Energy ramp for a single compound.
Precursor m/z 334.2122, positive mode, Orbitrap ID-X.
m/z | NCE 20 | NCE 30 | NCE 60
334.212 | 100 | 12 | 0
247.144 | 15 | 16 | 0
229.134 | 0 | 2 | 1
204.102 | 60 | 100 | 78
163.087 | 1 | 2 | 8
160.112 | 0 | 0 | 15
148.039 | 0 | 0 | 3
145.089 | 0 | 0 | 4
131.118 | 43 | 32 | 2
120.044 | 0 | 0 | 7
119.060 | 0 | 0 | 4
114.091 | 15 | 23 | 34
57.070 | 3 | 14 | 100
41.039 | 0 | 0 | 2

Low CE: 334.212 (C18H28N3O3+) most intense. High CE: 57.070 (C4H9+) most intense.
Adduct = [M+H]+
Fragments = 247.144 C14H19N2O2+; 204.102 C12H14NO2+; 160.112 C11H14N+; 131.118 C6H15N2O+; 114.091 C6H12NO+; 57.070 C4H9+
Formula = C18H27N3O3
Smiles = CC(C)(C)C(=O)Nc1ccccc1C(=O)NCCN1CCOCC1
